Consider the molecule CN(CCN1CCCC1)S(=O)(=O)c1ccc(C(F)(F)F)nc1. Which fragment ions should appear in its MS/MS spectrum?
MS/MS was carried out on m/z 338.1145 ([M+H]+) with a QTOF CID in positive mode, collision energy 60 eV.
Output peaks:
M/Z: 69.0706, 75.0043, 84.0812, 96.0251, 96.0815, 98.0970, 126.0158, 146.0221
INTENSITY: 2, 4, 100, 20, 4, 29, 25, 98
label: C5H9+, -, C5H10N+, -, C6H10N+, C6H12N+, -, C6H3F3N+
Ion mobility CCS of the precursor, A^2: 173.9
